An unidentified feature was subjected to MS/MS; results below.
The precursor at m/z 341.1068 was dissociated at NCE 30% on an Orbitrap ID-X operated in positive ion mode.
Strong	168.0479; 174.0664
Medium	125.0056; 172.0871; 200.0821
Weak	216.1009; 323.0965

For [M+H]+ the neutral molecule weighs 341.1068 - 1.0073 = 340.0995.
formula_candidates=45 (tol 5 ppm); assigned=C17H16N4O2S; error=+0.4 ppm; rdbe=12
Annotated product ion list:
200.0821 C11H10N3O+, loss of C6H7NOS
174.0664 C9H8N3O+, loss of C8H9NOS
172.0871 C10H10N3+, loss of C7H7NO2S
168.0479 C8H10NOS+, loss of C9H7N3O
125.0056 C6H5OS+, loss of C11H12N4O
Likely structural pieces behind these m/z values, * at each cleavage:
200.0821 *CCn1ccn2nc(-c3ccco3)cc12
174.0664 *n1ccn2nc(-c3ccco3)cc12
168.0479 *CCNC(=O)c1cc(C)cs1
125.0056 *C(=O)c1cc(C)cs1
Output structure Cc1csc(C(=O)NCCn2ccn3nc(-c4ccco4)cc23)c1, formula C17H16N4O2S.
